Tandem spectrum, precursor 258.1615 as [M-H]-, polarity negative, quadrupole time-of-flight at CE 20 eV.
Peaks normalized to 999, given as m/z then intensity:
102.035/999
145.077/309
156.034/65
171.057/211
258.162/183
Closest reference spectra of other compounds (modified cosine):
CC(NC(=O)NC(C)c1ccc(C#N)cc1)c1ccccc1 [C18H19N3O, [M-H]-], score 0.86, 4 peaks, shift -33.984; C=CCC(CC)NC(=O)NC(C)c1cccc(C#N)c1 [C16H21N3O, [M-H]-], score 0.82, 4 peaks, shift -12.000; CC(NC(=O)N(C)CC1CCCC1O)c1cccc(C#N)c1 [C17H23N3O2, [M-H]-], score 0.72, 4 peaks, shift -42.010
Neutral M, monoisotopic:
259.1685
Which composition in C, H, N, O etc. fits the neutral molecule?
C15H21N3O
Proposed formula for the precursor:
C15H20N3O-
For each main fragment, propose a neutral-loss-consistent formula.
171.057 C10H7N2O-, 145.077 C9H9N2-, 102.035 C7H4N-
Can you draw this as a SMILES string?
CCC(C)(C)NC(=O)NC(C)c1cccc(C#N)c1
